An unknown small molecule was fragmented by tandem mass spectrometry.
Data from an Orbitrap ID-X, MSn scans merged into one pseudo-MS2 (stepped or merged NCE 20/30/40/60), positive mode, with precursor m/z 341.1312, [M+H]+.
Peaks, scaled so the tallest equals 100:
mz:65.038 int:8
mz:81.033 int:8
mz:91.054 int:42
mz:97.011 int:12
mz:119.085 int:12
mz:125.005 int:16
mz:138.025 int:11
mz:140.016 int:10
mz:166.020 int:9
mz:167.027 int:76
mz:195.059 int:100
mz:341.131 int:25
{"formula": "C19H20N2O2S", "smiles": "CCOc1ccc2nc(NC(=O)C(CC)c3ccccc3)sc2c1"}
